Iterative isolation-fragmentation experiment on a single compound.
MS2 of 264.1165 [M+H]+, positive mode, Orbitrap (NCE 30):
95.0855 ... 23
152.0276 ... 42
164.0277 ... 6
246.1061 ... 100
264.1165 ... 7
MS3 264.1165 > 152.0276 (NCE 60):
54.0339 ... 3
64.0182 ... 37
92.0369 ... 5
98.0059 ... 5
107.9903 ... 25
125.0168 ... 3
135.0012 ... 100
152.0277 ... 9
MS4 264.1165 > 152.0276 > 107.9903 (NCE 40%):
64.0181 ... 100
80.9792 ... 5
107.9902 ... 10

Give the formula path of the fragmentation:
C13H18N3OS+ -(C7H12O)-> C6H6N3S+ -(CH4N2)-> C5H2NS+
Q: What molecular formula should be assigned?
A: C13H17N3OS
Q: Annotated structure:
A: OC1(CNc2ncnc3sccc23)CCCCC1
